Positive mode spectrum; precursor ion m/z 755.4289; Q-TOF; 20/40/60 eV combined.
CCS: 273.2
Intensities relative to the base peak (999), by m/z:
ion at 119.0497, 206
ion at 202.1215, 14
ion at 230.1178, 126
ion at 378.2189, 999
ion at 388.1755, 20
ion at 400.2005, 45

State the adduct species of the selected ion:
[2M+H]+
Neutral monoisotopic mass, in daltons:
377.2103
Precursor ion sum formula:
C46H55N6O4+
Can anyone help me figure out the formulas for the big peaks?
378.2189 C23H28N3O2+; 230.1178 C14H16NO2+; 119.0497 C8H7O+
Formula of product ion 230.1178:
C14H16NO2+
So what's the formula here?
C23H27N3O2
Unsaturation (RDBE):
12
What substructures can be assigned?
amide, benzene ring, pyridine, piperidine, pyrrolidine
Suggested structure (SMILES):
Cc1ccc(C(=O)N2CCCC(C(=O)N3CCCC3c3ccncc3)C2)cc1
